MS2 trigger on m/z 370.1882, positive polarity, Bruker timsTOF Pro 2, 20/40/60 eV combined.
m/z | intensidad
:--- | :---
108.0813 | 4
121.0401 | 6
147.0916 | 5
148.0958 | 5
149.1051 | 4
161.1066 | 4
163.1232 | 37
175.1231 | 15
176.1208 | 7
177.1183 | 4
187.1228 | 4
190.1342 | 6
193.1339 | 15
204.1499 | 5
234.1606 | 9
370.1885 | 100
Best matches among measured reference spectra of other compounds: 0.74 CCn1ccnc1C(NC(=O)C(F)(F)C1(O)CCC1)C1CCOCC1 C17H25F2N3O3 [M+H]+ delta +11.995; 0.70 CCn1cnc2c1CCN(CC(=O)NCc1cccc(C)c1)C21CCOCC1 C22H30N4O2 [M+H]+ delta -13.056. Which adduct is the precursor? [M+H]+. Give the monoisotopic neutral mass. 369.1801. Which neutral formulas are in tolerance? C13H29Cl2N7O (-0.4 ppm), C19H23N5O3 (+2.3 ppm), C11H24F5N5O3 (+2.7 ppm), C17H20FN9 (-4.5 ppm), C18H27NO7 (+5.9 ppm); 50 CHNOPSFCl formulas within 10 ppm. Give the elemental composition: C19H23N5O3. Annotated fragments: 234.1606 C13H20N3O+; 193.1339 C11H17N2O+; 190.1342 C11H16N3+; 176.1208 C10H14N3+; 175.1231 C11H15N2+; 163.1232 C10H15N2+; 147.0916 C9H11N2+; 121.0401 C6H5N2O+. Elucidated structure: C1COCCC12c1ncn(CC)c1CCN2Cc1nc(-c2ccoc2)no1.
